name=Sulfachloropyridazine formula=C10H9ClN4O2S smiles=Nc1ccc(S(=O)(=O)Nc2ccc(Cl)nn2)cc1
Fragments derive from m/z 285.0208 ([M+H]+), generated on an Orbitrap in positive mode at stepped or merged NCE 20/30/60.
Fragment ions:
65.0382[26] 80.0491[5] 92.0492[42] 108.0441[34] 110.0597[12] 130.0165[3] 156.0112[100] 285.0208[8]
